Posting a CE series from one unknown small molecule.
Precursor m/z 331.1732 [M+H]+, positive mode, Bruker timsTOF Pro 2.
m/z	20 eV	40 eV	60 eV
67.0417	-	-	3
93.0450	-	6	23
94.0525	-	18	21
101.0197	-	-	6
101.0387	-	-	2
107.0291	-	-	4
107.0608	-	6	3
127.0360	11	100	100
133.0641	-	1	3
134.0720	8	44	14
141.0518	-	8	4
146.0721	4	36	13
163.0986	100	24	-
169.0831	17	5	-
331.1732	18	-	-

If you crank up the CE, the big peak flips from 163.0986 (C8H11N4+) to 127.0360 (C7H5F2+).
{"formula": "C18H20F2N4", "smiles": "CC(C)C(NCCc1nnc2ccccn12)c1ccc(F)c(F)c1"}
